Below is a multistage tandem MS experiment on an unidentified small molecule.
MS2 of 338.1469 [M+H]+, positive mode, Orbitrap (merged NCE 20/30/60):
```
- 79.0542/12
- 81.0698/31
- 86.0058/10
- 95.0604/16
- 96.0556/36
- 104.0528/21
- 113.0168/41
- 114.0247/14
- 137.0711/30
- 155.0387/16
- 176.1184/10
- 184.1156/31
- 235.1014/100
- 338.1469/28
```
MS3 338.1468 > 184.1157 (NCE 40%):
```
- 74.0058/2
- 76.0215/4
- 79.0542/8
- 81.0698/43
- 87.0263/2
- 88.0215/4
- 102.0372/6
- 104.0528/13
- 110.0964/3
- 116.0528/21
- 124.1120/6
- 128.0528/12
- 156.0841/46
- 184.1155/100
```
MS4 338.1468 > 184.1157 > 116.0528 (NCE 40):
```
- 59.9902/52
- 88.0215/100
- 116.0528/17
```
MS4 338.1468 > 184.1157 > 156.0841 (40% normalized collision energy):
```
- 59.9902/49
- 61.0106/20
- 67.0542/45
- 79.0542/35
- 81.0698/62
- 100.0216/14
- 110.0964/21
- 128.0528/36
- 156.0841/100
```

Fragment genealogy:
C15H24N5S2+ -(C5H6N4S)-> C10H18NS+ -(C5H8)-> C5H10NS+
C15H24N5S2+ -(C5H6N4S)-> C10H18NS+ -(C2H4)-> C8H14NS+
Q: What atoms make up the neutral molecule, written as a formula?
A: C15H23N5S2
Q: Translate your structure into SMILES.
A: Cc1cn2nc(NCC3(N4CCSCC4)CCCC3)sc2n1
